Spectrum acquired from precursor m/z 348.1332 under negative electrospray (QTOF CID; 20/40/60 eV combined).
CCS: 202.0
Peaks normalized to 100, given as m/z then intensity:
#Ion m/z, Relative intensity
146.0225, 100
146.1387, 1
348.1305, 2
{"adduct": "[M-H]-", "candidate_formulas": "C18H18F3N3O (+0.8 ppm), C15H27NO4S2 (+6.7 ppm), C14H23NO9 (+9.2 ppm); 63 CHNOPSFCl formulas within 10 ppm", "formula": "C18H18F3N3O", "groups": "amide; aniline nitrogen; benzene ring; pyridine; piperidine; trifluoromethyl", "smiles": "O=C(NC1CCCN(c2ccccc2)C1)c1ccncc1C(F)(F)F"}
